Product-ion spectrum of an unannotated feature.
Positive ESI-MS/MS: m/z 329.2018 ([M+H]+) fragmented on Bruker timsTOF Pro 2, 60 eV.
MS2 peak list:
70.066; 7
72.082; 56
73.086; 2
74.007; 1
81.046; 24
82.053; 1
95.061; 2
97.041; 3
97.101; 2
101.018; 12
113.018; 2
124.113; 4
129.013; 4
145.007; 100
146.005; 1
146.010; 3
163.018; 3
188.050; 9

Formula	C15H28N4O2S
Smiles	CN(C)CCN(CC1CCCCC1)S(=O)(=O)c1cn(C)cn1
